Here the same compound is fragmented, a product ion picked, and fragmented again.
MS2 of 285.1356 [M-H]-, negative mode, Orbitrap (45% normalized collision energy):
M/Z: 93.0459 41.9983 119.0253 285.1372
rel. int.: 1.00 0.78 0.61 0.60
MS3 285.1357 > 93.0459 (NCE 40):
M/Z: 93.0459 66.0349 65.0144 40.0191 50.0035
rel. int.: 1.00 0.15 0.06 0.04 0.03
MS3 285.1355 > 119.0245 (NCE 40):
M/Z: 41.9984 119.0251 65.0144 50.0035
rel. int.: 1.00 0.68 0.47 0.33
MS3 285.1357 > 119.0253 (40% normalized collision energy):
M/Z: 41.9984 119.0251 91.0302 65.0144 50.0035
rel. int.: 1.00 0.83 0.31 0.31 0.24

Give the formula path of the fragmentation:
C15H17N4O2- -(C10H12N2O2)-> C5H5N2-
C15H17N4O2- -(C9H14N2O)-> C6H3N2O-
C15H17N4O2- -(C9H14N2O)-> C6H3N2O-
What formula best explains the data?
C15H18N4O2
Proposed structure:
Cn1cc(C(=O)Nc2ccncc2)c(C2CCOCC2)n1
